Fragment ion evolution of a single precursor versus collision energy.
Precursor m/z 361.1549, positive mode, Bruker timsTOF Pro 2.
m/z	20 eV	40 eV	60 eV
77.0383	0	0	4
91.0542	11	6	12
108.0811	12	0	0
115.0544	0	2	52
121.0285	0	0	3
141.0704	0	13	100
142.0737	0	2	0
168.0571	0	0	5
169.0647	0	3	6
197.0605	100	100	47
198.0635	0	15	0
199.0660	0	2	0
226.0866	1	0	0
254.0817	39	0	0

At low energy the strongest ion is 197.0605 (C13H9O2+), but at high energy 141.0704 (C11H9+) outgrows it.
Precursor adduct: [M+H]+
Which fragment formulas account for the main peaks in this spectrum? 254.0817 C15H12NO3+; 197.0605 C13H9O2+; 141.0704 C11H9+; 108.0811 C7H10N+; 91.0542 C7H7+
Which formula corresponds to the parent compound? C22H20N2O3
Write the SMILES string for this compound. O=C(CNC(=O)c1ccc(Oc2ccccc2)cc1)NCc1ccccc1
